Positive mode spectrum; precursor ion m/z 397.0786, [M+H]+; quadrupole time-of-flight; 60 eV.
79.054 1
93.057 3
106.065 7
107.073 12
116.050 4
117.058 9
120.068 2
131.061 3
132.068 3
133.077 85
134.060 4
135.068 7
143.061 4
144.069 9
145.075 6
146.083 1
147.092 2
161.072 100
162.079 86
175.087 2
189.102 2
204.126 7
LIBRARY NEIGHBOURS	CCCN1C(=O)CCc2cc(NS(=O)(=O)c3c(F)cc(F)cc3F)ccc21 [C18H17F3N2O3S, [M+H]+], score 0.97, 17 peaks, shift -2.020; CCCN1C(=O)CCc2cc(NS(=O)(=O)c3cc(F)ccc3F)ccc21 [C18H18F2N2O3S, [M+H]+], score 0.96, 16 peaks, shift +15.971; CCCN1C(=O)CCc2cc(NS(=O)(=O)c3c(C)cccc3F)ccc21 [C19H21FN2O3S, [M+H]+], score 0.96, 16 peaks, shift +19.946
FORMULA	C18H18ClFN2O3S
PRECURSOR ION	C18H19ClFN2O3S+
FRAGMENTS	162.079 C9H10N2O+, 144.069 C9H8N2+, 107.073 C7H9N+
GROUPS	lactam; aniline nitrogen; sulfonamide; benzene ring; aryl fluoride; aryl chloride
SMILES	CCCN1C(=O)CCc2cc(NS(=O)(=O)c3ccc(Cl)c(F)c3)ccc21
